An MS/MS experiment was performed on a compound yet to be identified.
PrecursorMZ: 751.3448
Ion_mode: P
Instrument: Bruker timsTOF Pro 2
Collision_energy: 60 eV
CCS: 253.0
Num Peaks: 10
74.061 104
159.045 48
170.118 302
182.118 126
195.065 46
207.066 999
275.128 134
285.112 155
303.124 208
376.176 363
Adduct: [2M+H]+
Formula: C20H25NO6
Smiles: COc1c(C)c2c(c(O)c1CC=C(C)CCC(=O)N1CC(O)C1)C(=O)OC2
